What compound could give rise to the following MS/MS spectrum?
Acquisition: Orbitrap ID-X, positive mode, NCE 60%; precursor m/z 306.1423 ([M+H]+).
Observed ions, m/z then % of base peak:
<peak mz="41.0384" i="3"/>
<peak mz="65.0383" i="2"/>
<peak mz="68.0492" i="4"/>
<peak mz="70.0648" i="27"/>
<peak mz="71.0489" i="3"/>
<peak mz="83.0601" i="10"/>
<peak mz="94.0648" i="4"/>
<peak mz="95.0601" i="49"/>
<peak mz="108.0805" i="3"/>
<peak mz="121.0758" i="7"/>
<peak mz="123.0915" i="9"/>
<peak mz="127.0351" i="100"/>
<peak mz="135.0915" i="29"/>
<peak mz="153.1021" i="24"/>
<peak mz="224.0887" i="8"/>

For [M+H]+ the neutral molecule weighs 306.1423 - 1.0073 = 305.1350.
Taking C16H17F2N3O from the 12 candidates at 5 ppm (+3.5 ppm error, RDBE 9).
Diagnostic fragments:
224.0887 C12H12F2NO+, loss of C4H6N2
135.0915 C8H11N2+, loss of C8H7F2NO
127.0351 C7H5F2+, loss of C9H13N3O
123.0915 C7H11N2+, loss of C9H7F2NO
95.0601 C5H7N2+, loss of C11H11F2NO
83.0601 C4H7N2+, loss of C12H11F2NO
70.0648 C4H8N+, loss of C12H10F2N2O
Bond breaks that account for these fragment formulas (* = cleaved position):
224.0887 *CC1CN(C(=O)Cc2ccc(F)cc2F)C1
135.0915 *CC(C*)Cn1cc(C)cn1
127.0351 *Cc1ccc(F)cc1F
95.0601 *Cn1cc(C)cn1
The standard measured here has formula C16H17F2N3O and structure C(=O)(Cc1ccc(F)cc1F)N1CC(Cn2cc(C)cn2)C1.
